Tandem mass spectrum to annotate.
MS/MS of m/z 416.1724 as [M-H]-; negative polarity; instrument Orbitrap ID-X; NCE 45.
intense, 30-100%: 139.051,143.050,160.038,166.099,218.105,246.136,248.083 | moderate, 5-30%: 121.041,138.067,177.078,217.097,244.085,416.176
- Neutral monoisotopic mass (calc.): 417.1801
- what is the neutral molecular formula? C23H23N5O3
- Which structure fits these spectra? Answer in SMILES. CCOc1ccc2ccccc2c1C(=O)Nc1cc(C)nn1-c1nc(=O)cc(CC)[nH]1
